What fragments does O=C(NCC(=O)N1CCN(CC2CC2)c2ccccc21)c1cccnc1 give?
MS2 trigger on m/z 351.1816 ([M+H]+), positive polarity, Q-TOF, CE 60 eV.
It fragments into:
STRONG (> 30 %) at m/z 106.0294 [C6H4NO+]	133.0769 [C8H9N2+]	78.0348 [C5H4N+]	134.0845 [C8H10N2+]	147.0925 [C9H11N2+].
MEDIUM (5–30 %) at m/z 135.0561 [C7H7N2O+]	132.0685 [C8H8N2+]	107.0611 [C6H7N2+]	106.0657 [C7H8N+]	80.0507 [C5H6N+]	93.0576 [C6H7N+]	119.0617 [C7H7N2+].
WEAK (≤ 5 %) at m/z 131.0615 [C8H7N2+]	120.0699 [C7H8N2+]	117.0455 [C7H5N2+]	146.0840 [C9H10N2+].
CCS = 181.5
